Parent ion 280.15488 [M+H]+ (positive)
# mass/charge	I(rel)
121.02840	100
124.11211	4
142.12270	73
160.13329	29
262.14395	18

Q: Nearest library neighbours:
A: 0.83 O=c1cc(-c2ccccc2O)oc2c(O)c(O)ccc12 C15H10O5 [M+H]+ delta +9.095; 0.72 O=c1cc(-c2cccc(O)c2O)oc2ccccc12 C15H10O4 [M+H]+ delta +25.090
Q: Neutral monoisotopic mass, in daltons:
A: 279.1471
Q: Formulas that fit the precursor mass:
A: C8H21N7O2S (-0.5 ppm), C15H21NO4 (+2.0 ppm), C12H22FNO5 (-2.1 ppm), C13H23F2NOS (+2.7 ppm); 6 CHNOPSFCl formulas within 5 ppm
Q: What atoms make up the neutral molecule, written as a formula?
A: C15H21NO4
Q: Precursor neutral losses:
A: H2O (water) to 262.14395
Q: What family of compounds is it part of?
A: Benzoic acids and derivatives
Q: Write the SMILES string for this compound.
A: O=C(O)CCCCCCCNC(=O)c1ccccc1O
Q: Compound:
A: Salcaprozic acid
Q: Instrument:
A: Orbitrap ID-X
Q: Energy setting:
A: NCE 20
